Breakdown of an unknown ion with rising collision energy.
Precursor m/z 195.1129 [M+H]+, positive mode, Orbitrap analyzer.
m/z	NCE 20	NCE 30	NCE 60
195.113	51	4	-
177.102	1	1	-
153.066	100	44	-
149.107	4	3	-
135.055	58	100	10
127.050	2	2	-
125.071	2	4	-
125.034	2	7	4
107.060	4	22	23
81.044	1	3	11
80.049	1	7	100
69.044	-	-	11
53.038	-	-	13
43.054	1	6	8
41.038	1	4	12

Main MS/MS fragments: 153.066 C7H9N2O2+, 135.055 C7H7N2O+, 107.060 C6H7N2+, 81.044 C4H5N2+, 69.044 C3H5N2+, 41.038 C3H5+. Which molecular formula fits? C10H14N2O2. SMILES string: CC(C)n1ncc(C(=O)O)c1C1CC1. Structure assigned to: 5-cyclopropyl-1-(propan-2-yl)-1H-pyrazole-4-carboxylic acid.
